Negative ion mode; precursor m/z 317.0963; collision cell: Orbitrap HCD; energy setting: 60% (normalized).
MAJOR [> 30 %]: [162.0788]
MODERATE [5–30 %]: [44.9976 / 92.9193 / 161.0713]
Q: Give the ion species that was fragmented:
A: [M-H]-
Q: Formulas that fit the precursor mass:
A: C16H18N2O3S (-0.7 ppm), C12H21ClF2O5 (-3.1 ppm), C16H16ClFN4 (-3.7 ppm); 34 CHNOPSFCl formulas within 5 ppm
Q: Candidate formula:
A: C16H18N2O3S
Q: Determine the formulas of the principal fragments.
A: 161.0713 C9H9N2O-
Q: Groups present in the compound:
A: amide; aniline nitrogen; sulfonamide; benzene ring
Q: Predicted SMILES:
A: CNC(=O)Cc1ccc(NS(=O)(=O)Cc2ccccc2)cc1
